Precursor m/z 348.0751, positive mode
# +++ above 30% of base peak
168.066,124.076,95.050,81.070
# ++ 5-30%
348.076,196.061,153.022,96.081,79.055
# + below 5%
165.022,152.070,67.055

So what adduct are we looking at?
[M+H]+
If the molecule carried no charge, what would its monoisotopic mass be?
347.0673
Formula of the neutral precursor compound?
C16H14ClN3O4
Key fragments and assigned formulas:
168.066 C8H10NO3+, 124.076 C7H10NO+, 95.050 C6H7O+
What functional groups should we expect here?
imide; carbamate; benzene ring; aryl chloride
Predicted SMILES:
O=C1OC2(CCCC2)C(=O)N1Cc1nc(-c2ccc(Cl)cc2)no1
Which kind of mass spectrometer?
Bruker timsTOF Pro 2
Which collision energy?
20 eV
Collision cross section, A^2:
182.4
